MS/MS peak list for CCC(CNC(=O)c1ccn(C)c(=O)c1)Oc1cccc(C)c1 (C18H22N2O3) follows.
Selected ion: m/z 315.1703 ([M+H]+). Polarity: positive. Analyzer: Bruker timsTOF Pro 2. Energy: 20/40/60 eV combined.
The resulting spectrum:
Ion m/z,INTENSITY (%),ion
207.113,100,C11H15N2O2+
136.040,57,C7H6NO2+
153.066,47,C7H9N2O2+
315.171,19,C18H23N2O3+
80.050,19,C5H6N+
108.045,18,C6H6NO+
109.052,15,C6H7NO+
136.076,12,
165.066,11,C8H9N2O2+
125.071,8,C6H9N2O+
81.070,7,C6H9+
78.034,5,C5H4N+
CCS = 172.1
